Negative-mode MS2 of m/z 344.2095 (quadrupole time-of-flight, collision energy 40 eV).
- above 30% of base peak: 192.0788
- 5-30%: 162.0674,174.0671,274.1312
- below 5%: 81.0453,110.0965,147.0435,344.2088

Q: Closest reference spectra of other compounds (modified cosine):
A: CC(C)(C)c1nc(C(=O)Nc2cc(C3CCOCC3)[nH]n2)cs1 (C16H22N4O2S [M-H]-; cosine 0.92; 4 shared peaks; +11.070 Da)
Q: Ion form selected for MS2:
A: [M-H]-
Q: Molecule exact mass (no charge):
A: 345.2165
Q: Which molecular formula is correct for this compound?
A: C18H27N5O2
Q: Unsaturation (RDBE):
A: 8
Q: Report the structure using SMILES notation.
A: CCC(CC)n1nc(C)cc1C(=O)Nc1cc(C2CCOCC2)[nH]n1
